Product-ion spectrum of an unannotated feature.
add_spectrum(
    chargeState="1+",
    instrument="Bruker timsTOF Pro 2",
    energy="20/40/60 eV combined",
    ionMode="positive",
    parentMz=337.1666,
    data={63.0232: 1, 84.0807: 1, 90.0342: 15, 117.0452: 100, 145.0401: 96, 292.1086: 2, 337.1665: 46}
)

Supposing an [M+H]+ ion, M works out to 337.1666 - 1.0073 = 336.1593 Da.
Within 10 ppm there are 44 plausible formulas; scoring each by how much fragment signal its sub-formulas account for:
C12H20N10S 0.0 ppm, 100%
C16H21FN4O3 -1.3 ppm, 100%
C19H20N4O2 +2.1 ppm, 100%
C14H21ClN8 +4.6 ppm, 100%
Candidates C19H20N4O2 and C12H20N10S share identical fragment coverage; final call C19H20N4O2 (+2.1 ppm, RDBE 12).
The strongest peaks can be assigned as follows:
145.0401 C8H5N2O+, loss of C11H16N2O
117.0452 C7H5N2+, loss of C12H16N2O2
90.0342 C6H4N+, loss of C13H17N3O2
Matched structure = dimethyl[(4-{pyrrolo[1,2-c]pyrimidine-3-carbonyl}-3,4-dihydro-2H-1,4-benzoxazin-2-yl)methyl]amine, C19H20N4O2, CN(C)CC1CN(C(=O)c2cc3cccn3cn2)c2ccccc2O1
